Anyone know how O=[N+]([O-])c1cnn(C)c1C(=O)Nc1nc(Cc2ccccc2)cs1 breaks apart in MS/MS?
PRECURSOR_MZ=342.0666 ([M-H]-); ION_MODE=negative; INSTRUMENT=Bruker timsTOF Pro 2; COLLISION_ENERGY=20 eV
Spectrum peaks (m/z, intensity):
strong (>30%): 126.031 [C4H4N3O2-] 342.067 [C15H12N5O3S-]
medium (5-30%): 99.021 215.029 [C11H7N2OS-]
